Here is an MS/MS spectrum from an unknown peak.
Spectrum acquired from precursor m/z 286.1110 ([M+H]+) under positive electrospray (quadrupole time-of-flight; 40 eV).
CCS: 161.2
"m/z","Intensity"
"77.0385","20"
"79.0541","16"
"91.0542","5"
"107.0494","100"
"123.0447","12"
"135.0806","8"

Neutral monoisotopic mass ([M+H]+): 286.1110 - 1.0073 = 285.1037 Da
Taking C13H19NO4S from the 28 candidates at 10 ppm (+0.9 ppm error, RDBE 5).
What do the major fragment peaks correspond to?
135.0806 C9H11O+, loss of C4H9NO3S
107.0494 C7H7O+, loss of C6H13NO3S
91.0542 C7H7+, loss of C6H13NO4S
79.0541 C6H7+, loss of C7H13NO4S
77.0385 C6H5+, loss of C7H15NO4S; phenyl
Portions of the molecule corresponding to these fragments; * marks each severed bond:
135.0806 *c1ccc(C)cc1OCC
107.0494 *Oc1cc(C)ccc1*
91.0542 *c1ccc(C)cc1*
The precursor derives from 4-(2-ethoxy-4-methylbenzenesulfonyl)morpholine (C13H19NO4S), SMILES CCOc1cc(C)ccc1S(=O)(=O)N1CCOCC1.
